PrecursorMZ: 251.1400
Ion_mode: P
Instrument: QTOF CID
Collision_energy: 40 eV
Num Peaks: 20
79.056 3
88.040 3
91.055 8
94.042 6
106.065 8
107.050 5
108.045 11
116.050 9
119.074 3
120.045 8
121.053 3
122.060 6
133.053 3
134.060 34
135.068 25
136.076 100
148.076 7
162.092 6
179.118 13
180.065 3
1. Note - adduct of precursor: [M+H]+
2. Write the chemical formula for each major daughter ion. 136.076 C8H10NO+; 135.068 C8H9NO+; 134.060 C8H8NO+
3. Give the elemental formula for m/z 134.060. C8H8NO+
4. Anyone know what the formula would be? C13H18N2O3
5. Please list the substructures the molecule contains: phenol; aniline nitrogen; carbamate; benzene ring; piperazine
6. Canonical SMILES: CCOC(=O)N1CCN(c2ccc(O)cc2)CC1
